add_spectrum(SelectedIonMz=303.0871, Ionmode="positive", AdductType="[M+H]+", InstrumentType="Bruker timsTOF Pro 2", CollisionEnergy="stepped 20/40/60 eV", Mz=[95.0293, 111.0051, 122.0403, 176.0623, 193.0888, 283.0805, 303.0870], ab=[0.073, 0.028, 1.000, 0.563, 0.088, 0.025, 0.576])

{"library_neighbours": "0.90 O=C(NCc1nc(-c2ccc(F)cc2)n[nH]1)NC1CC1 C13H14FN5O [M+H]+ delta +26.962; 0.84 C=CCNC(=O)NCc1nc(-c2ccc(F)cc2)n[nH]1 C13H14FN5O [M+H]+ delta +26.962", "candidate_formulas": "C8H16ClFN4O5 (+1.6 ppm), C12H10F4N4O (+2.5 ppm), C14H19FO2S2 (-4.1 ppm), C9H19FN2O4S2 (+9.3 ppm); 56 CHNOPSFCl formulas within 10 ppm", "formula": "C12H10F4N4O", "rdbe": "8", "smiles": "O=C(CC(F)(F)F)NCc1nc(-c2ccc(F)cc2)n[nH]1"}
